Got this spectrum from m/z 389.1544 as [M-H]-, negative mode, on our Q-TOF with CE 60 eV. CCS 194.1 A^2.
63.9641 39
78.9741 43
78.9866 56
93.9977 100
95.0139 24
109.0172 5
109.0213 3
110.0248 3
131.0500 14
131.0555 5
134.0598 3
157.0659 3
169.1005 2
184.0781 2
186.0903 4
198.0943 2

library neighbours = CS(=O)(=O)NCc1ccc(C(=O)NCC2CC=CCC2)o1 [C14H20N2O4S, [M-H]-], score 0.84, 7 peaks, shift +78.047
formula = C20H26N2O4S
rdbe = 9
smiles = Cc1ccc(C2C(C)CCCN2C(=O)c2ccc(CNS(C)(=O)=O)o2)cc1
